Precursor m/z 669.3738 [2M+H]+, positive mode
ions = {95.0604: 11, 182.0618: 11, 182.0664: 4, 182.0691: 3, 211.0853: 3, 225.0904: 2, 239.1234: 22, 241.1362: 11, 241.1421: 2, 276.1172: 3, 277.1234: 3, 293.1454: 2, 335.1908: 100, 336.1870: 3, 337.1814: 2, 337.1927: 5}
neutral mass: 334.1827
formula: C17H26N4OS
fragments: 335.1908 C17H27N4OS+; 241.1362 C12H21N2OS+; 182.0618 C9H12NOS+; 95.0604 C5H7N2+
smiles: Cc1nc(C(C)(C)C)sc1C(=O)N(Cc1cnn(C)c1)C(C)C
instrument: Bruker timsTOF Pro 2
collision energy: 60 eV
ccs: 261.8
